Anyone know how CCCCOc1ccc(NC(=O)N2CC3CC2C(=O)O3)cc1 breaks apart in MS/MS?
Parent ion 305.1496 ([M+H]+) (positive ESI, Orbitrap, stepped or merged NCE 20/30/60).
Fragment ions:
41.0384; 6 = C3H5+ / 55.0175; 4 = C3H3O+ / 56.0128; 14 = C2H2NO+ / 58.0648; 6 = C3H8N+ / 68.0491; 80 = C4H6N+ / 69.0331; 10 = C4H5O+ / 84.0805; 5 / 86.0598; 96 = C4H8NO+ / 91.0540; 5 = C7H7+ / 96.0440; 24 = C5H6NO+ / 97.0281; 7 = C5H5O2+ / 108.0439; 10 = C6H6NO+ / 109.0519; 6 = C6H7NO+ / 114.0548; 48 = C5H8NO2+ / 136.0389; 5 = C7H6NO2+ / 140.0341; 8 = C6H6NO3+ / 158.0448; 23 / 192.1021; 20 = C11H14NO2+ / 305.1499; 100 = C16H21N2O4+
